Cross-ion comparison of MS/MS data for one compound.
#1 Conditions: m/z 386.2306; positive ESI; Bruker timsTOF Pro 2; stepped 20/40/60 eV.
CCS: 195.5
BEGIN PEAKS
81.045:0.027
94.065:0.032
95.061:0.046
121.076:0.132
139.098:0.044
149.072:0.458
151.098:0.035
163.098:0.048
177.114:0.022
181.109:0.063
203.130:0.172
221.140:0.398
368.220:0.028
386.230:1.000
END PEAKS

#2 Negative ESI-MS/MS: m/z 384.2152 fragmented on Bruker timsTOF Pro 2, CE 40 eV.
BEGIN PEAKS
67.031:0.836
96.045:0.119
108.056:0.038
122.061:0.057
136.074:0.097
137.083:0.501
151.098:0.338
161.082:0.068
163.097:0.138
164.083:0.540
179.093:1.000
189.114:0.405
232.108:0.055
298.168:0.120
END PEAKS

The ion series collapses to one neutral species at 385.2233 from 386.2306 as [M+H]+, 385.2225 from 384.2152 as [M-H]-.
1. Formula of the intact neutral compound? C19H27N7O2
2. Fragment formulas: from the [M-H]- precursor, 189.114 C10H13N4-, 179.093 C8H11N4O-, 164.083 C8H10N3O-, 137.083 C6H9N4-, 67.031 C3H3N2-
3. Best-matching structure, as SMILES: CN(C)c1cc(N2CC(O)CC2CNC(=O)C2CC(n3cccn3)C2)ncn1
